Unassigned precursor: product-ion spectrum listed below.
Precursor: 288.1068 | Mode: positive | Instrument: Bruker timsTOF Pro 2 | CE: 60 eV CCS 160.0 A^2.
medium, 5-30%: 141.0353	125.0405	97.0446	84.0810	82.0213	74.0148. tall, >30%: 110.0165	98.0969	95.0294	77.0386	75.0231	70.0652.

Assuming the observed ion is [M+H]+, M is 288.1068 - 1.0073 = 287.0995 Da.
Taking C13H18FNO3S from the 29 candidates at 10 ppm (+1.3 ppm error, RDBE 5).
Fragment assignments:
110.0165 C6H3FO+, loss of C7H16NO2S
95.0294 C6H4F+, loss of C7H15NO3S
77.0386 C6H5+, loss of C7H14FNO3S; phenyl
75.0231 C6H3+, loss of C7H16FNO3S
70.0652 C4H8N+, loss of C9H11FO3S
The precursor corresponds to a C13H18FNO3S species with structure C1CCCCN(S(=O)(=O)c2ccc(F)c(OC)c2)C1.
